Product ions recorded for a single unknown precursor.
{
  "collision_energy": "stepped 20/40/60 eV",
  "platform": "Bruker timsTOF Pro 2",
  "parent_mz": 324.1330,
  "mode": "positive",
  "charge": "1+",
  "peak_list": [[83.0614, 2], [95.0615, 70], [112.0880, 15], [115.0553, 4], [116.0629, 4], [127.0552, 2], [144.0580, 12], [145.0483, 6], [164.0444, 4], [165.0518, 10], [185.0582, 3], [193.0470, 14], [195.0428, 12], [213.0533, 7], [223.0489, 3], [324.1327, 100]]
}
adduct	[M+H]+
formula	C16H16F3N3O
smiles	FC(F)(F)c1cccc(C2CC2C(=O)NCc2nccn2C)c1
